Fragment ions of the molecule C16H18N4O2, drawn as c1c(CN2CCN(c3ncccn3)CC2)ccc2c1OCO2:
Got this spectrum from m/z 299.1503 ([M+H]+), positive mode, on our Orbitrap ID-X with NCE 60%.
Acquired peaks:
strong (>30%): 135.044 [C8H7O2+]
medium (5-30%): 79.054 [C6H7+] 95.049 [C6H7O+]
weak (<5%): 105.033 [C7H5O+] 77.038 [C6H5+]
